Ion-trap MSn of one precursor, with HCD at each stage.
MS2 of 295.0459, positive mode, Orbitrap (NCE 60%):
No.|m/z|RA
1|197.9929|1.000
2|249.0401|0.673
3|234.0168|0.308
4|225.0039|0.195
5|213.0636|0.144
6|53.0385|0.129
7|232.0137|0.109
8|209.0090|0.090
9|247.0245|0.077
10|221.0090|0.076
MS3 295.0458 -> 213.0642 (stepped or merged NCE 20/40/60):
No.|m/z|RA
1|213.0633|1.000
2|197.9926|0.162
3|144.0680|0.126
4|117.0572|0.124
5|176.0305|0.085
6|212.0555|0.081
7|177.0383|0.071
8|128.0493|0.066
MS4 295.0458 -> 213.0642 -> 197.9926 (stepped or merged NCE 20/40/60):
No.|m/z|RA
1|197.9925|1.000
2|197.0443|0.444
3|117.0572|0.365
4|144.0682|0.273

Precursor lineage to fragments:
C11H11ClF3N2O2+ -(CH3ClO2)-> C10H8F3N2+
- Name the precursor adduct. [M+H]+
- Chemical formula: C11H10ClF3N2O2
- Identify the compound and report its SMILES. O=C(O)C1CCCN1c1ncc(C(F)(F)F)cc1Cl
